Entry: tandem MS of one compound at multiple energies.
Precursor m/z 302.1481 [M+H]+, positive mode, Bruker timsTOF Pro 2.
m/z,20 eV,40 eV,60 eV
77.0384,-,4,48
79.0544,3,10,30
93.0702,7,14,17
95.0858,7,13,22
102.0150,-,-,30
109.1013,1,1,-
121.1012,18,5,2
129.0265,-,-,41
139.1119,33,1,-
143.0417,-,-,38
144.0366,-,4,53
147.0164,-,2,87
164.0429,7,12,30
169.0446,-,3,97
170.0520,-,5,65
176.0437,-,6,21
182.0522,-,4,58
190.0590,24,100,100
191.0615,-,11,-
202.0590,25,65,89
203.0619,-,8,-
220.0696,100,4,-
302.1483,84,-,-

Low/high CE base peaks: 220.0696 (C8H9F3N3O+) / 190.0590 (C7H7F3N3+).
{"fragments": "220.0696 C8H9F3N3O+, 202.0590 C8H7F3N3+, 190.0590 C7H7F3N3+, 182.0522 C8H6F2N3+, 176.0437 C6H5F3N3+, 170.0520 C7H6F2N3+, 164.0429 C5H5F3N3+, 147.0164 C5H2F3N2+", "formula": "C14H18F3N3O", "name": "N-{6-oxaspiro[4.5]decan-9-yl}-4-(trifluoromethyl)pyrimidin-2-amine", "smiles": "C1CCCC12CC(Nc1nccc(C(F)(F)F)n1)CCO2"}
